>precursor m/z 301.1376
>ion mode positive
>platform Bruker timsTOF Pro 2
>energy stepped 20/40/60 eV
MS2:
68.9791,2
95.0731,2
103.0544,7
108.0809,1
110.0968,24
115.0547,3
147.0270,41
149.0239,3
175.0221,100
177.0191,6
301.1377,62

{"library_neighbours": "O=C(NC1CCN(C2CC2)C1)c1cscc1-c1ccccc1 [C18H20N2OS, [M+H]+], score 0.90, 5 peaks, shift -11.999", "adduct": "[M+H]+", "formula": "C17H20N2OS", "smiles": "Cc1c(C(=O)NC2CCN(C3CC3)C2)sc2ccccc12", "name": "N-(1-cyclopropylpyrrolidin-3-yl)-3-methyl-1-benzothiophene-2-carboxamide"}
